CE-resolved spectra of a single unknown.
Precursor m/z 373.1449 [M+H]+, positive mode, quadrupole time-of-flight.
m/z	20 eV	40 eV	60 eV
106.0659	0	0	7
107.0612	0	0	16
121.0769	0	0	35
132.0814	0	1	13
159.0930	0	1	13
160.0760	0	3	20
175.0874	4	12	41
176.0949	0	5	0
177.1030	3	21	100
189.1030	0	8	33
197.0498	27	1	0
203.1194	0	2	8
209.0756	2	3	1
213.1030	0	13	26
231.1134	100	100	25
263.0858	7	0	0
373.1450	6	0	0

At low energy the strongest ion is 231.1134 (C13H15N2O2+), but at high energy 177.1030 (C10H13N2O+) outgrows it.
FRAGMENTS: 231.1134 C13H15N2O2+; 213.1030 C13H13N2O+; 197.0498 C7H9N4OS+; 189.1030 C11H13N2O+; 177.1030 C10H13N2O+; 175.0874 C10H11N2O+; 160.0760 C10H10NO+; 159.0930 C10H11N2+
FORMULA: C17H20N6O2S
SMILES: O=C(CCSc1nnnn1C1CC1)Nc1ccc(N2CCCC2=O)cc1
NAME: 3-[(1-cyclopropyl-1H-1,2,3,4-tetrazol-5-yl)sulfanyl]-N-[4-(2-oxopyrrolidin-1-yl)phenyl]propanamide
